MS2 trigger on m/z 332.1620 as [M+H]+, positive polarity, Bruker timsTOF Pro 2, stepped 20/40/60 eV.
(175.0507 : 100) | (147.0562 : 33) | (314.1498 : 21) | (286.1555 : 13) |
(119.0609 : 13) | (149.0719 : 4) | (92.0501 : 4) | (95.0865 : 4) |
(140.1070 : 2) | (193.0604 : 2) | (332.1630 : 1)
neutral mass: 331.1532
formula: C17H21N3O4
fragments: 314.1498 C17H20N3O3+; 286.1555 C16H20N3O2+; 175.0507 C9H7N2O2+; 147.0562 C8H7N2O+; 119.0609 C7H7N2+
groups: carboxylic acid, amide, benzene ring, imidazole
smiles: c1c(C(=O)NCC2(C(=O)O)CCCCC2)ccc2[nH]c(=O)n(C)c12
name: 1-{[(3-methyl-2-oxo-2,3-dihydro-1H-1,3-benzodiazol-5-yl)formamido]methyl}cyclohexane-1-carboxylic acid
